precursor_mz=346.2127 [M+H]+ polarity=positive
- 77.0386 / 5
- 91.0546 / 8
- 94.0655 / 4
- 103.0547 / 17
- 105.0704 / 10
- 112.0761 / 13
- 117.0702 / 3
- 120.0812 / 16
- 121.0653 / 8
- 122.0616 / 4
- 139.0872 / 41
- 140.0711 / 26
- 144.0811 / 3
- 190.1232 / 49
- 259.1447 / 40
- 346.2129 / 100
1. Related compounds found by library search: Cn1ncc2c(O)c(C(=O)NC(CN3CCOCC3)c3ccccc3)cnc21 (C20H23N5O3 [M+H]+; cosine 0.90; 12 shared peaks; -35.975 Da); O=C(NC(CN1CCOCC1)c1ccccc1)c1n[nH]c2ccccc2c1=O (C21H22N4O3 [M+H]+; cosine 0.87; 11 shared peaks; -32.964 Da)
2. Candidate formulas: C19H27N3O3 (+0.5 ppm), C16H31ClF3NO (+2.3 ppm), C16H28FN3O4 (-2.8 ppm), C14H28ClN7O (+3.0 ppm), C19H30ClF2N (+5.6 ppm); 27 CHNOPSFCl formulas within 10 ppm
3. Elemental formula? C19H27N3O3
4. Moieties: amide; lactam; tertiary amine; benzene ring; morpholine
5. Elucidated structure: CN1CCC(C(=O)NC(CN2CCOCC2)c2ccccc2)CC1=O
6. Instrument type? Bruker timsTOF Pro 2
7. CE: stepped 20/40/60 eV
8. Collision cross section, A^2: 178.7
